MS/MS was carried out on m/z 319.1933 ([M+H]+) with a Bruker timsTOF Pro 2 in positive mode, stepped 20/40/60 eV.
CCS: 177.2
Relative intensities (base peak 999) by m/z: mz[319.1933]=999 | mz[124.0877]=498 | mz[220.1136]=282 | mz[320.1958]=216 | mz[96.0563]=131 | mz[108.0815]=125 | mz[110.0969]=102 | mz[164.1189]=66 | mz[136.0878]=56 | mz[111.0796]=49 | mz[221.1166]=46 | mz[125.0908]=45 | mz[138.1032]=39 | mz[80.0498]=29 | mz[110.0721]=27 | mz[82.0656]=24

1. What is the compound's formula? C17H23FN4O
2. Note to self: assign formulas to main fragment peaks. 220.1136 C13H15FNO+, 111.0796 C7H11O+, 110.0969 C7H12N+
3. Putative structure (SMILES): CCn1cnnc1C1CCN(CCOc2ccc(F)cc2)CC1
